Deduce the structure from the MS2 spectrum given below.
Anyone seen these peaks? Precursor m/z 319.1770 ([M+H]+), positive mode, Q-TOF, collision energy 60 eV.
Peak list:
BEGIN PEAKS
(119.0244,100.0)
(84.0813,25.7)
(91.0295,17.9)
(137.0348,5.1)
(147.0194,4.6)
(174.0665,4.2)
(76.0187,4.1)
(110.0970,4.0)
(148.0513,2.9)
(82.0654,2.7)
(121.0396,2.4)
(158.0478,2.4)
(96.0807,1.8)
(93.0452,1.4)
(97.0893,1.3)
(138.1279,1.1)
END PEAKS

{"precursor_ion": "C16H23N4O3+", "diagnostic_ions": "84.0813 = tetrahydropyridinium (piperidine type)", "formula": "C16H22N4O3", "rdbe": "8", "smiles": "c1cc(NC(=O)N2CCCC(OCC3CC3)C2)cnc1C(N)=O"}
